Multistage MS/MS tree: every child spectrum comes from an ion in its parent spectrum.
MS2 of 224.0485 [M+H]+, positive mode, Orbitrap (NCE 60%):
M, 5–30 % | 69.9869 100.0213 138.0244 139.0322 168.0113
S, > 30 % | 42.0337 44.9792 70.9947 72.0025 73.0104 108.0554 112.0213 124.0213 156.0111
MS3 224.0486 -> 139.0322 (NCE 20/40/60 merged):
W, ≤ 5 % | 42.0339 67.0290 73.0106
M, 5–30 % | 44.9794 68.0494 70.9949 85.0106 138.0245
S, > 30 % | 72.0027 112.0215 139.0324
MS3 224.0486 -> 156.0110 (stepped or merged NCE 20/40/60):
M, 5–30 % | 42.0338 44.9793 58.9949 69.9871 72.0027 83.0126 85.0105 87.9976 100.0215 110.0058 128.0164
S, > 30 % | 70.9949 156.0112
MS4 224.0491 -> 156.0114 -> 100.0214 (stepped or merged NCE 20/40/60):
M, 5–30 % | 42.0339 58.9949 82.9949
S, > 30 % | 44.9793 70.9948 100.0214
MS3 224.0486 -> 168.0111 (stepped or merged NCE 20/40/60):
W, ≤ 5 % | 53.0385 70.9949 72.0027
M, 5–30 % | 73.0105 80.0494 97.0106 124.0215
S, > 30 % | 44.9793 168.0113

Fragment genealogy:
C9H10N3O2S+ -(C2H4N2)-> C7H6NO2S+
Question: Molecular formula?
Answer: C9H9N3O2S
Question: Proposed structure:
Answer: Cc1nc(-c2cnn(C)c2)sc1C(=O)O
